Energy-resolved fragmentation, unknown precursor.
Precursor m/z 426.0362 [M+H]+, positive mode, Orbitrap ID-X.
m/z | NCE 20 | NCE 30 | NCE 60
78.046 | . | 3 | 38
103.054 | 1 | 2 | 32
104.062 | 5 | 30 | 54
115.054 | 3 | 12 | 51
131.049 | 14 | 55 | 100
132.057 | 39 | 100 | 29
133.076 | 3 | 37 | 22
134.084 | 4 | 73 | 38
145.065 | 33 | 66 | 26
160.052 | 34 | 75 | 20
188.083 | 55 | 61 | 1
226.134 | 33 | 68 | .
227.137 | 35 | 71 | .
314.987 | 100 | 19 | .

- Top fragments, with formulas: 314.987 C12H12IO2+; 188.083 C12H12O2+; 145.065 C10H9O+; 78.046 C6H6+
- Deduce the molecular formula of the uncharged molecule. C18H17FINO2
- Canonical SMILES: C#CCOc1c(I)cc(CNc2ccc(F)cc2)cc1OCC
